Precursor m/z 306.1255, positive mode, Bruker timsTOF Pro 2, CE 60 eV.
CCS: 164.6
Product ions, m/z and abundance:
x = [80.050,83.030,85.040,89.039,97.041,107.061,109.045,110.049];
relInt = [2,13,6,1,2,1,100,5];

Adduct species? [M+H]+
Neutral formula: C15H16FN3O3
Moieties: amide, benzene ring, pyrazole, aryl fluoride
Structure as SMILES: O=C(Cc1ccccc1F)NC1COCC1Oc1cn[nH]c1
